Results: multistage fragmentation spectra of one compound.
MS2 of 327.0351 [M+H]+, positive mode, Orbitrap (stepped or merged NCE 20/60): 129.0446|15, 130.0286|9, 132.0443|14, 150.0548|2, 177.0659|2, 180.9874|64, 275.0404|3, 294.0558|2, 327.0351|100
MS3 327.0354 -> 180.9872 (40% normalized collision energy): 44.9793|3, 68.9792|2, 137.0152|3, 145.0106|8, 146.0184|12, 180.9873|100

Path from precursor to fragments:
C17H12ClN2OS+ -(C8H6N2O)-> C9H6ClS+
{"formula": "C17H11ClN2OS", "smiles": "O=c1nc(Cc2csc3ccc(Cl)cc23)[nH]c2ccccc12"}
